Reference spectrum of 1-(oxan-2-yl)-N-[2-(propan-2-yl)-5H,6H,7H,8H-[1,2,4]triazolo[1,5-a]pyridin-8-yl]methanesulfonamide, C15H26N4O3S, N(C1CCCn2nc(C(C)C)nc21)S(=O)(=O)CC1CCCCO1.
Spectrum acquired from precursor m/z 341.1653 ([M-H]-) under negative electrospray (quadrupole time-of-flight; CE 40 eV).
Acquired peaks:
strong (>30%): 110.072 [C5H8N3-]
medium (5-30%): 63.963 [O2S-] 79.982 [H2NO2S-] 94.041 [C4H4N3-] 95.048 178.050 178.054 [C6H12NO3S-] 341.166 [C15H25N4O3S-]
